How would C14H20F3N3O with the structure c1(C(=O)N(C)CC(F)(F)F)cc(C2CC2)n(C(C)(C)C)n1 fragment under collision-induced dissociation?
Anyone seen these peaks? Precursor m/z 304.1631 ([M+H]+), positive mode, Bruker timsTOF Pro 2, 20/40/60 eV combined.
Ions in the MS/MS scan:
77.039 15.2
90.035 4.7
135.056 100.0 "C7H7N2O+"
140.032 8.6 "C4H5F3NO+"
191.118 2.4 "C11H15N2O+"
248.101 56.0 "C10H13F3N3O+"
Ion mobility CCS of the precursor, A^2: 168.7
